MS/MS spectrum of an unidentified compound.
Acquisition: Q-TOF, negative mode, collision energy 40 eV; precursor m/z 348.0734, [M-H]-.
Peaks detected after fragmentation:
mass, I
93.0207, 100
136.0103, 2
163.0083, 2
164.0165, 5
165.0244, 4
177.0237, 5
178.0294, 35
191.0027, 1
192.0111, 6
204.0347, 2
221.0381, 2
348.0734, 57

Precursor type [M-H]-; M(neutral) = 348.0734 + 1.0073 = 349.0807 Da.
95 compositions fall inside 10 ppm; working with C15H13F2N5OS (-0.6 ppm; RDBE 11).
Breaking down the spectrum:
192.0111 C7H4N4OS-, loss of C8H8F2N
177.0237 C7H5N4S-, loss of C8H7F2NO
165.0244 C6H5N4S-, loss of C9H7F2NO
Annotated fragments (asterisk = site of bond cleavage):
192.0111 *C(=O)c1sc(-c2nnc[nH]2)nc1C
165.0244 *c1sc(-c2nnc[nH]2)nc1C
Final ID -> Cc1nc(-c2nnc[nH]2)sc1C(=O)N(C)Cc1ccc(F)cc1F | C15H13F2N5OS
